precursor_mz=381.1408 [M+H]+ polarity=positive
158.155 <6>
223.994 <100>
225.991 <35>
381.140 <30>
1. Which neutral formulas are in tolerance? C19H25ClN2O2S (+2.6 ppm), C18H25N2O3PS (+3.1 ppm), C13H21F5N2O5 (-9.3 ppm); 127 CHNOPSFCl formulas within 10 ppm
2. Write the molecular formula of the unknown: C19H25ClN2O2S
3. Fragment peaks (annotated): 223.994 C10H7ClNOS+, 158.155 C9H20NO+
4. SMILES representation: C1(OCC(C)C)CCN(C(=O)CCc2nc3cc(Cl)ccc3s2)CC1
5. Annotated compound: 3-(5-chloro-1,3-benzothiazol-2-yl)-1-[4-(2-methylpropoxy)piperidin-1-yl]propan-1-one
6. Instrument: Bruker timsTOF Pro 2
7. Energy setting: 20 eV
8. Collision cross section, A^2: 198.8
